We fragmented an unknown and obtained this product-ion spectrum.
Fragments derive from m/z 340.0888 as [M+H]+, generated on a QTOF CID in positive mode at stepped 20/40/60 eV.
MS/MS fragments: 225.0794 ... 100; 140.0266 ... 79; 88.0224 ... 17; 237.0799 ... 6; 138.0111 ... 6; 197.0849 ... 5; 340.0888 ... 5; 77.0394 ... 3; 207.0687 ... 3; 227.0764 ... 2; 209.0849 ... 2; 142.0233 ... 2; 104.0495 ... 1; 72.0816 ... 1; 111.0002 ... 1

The [M+H]+ assignment implies a neutral mass of 340.0888 - 1.0073 = 339.0815 Da.
Accurate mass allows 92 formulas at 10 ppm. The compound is C15H18ClN3O2S (+2.1 ppm, 8 rings plus double bonds).
Sub-formulas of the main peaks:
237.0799 C12H14ClN2O+, loss of C3H5NOS
225.0794 C11H14ClN2O+, loss of C4H5NOS
197.0849 C10H14ClN2+, loss of C5H5NO2S
140.0266 C7H7ClN+, loss of C8H12N2O2S
138.0111 C7H5ClN+, loss of C8H14N2O2S
88.0224 C3H6NS+, loss of C12H13ClN2O2
77.0394 C6H5+, loss of C9H14ClN3O2S; phenyl
Substructure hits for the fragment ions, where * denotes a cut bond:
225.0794 *N(C)C1CCN(c2ccccc2Cl)C1=O
140.0266 *CN(*)c1ccccc1Cl
138.0111 *CN(*)c1ccccc1Cl
88.0224 *C1CSCN1
Conclusion: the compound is CN(C(=O)C1CSCN1)C1CCN(c2ccccc2Cl)C1=O, formula C15H18ClN3O2S.
